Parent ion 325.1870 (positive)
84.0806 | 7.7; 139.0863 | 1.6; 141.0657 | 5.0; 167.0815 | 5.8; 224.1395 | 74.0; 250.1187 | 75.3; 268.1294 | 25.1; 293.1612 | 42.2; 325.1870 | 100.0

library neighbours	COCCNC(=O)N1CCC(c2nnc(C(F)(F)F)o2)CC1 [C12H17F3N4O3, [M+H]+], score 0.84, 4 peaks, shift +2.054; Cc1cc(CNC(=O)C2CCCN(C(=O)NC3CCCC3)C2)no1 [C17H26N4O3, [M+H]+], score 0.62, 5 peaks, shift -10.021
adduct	[M+H]+
candidate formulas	C15H24N4O4 (-0.1 ppm), C9H25N8O3P (+3.1 ppm), C12H25FN4O5 (-3.6 ppm), C14H28O8 (+4.0 ppm), C18H23F3N2 (-5.0 ppm); 13 CHNOPSFCl formulas within 5 ppm
formula	C15H24N4O4
groups	imide; methoxy; urea; piperidine
smiles	COCCNC(=O)N1CCC(N2CC(=O)N(C3CC3)C2=O)CC1
instrument	Orbitrap ID-X
collision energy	NCE 20
